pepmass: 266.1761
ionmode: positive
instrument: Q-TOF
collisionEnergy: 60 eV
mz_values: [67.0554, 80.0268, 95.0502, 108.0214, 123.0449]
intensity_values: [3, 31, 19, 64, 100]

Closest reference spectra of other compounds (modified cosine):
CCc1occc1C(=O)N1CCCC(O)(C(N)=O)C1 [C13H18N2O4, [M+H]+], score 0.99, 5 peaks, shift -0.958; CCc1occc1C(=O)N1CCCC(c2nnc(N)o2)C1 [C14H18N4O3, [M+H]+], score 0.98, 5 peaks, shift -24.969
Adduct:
[M+H]+
What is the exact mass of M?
265.1678
Possible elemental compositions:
C12H24FNO4 (-0.4 ppm), C15H23NO3 (+3.9 ppm), C13H20FN5 (-5.5 ppm), C9H24N5O2P (+7.8 ppm), C8H20FN7O2 (+9.7 ppm); 10 CHNOPSFCl formulas within 10 ppm
Q: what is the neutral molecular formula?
C15H23NO3
Fragmentation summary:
123.0449 C7H7O2+, 108.0214 C6H4O2+, 95.0502 C6H7O+, 80.0268 C5H4O+
Which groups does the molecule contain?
amide; methoxy; furan
In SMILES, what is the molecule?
CCc1occc1C(=O)N1CCCCC(COC)C1
Identity:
1-(2-ethylfuran-3-carbonyl)-3-(methoxymethyl)azepane
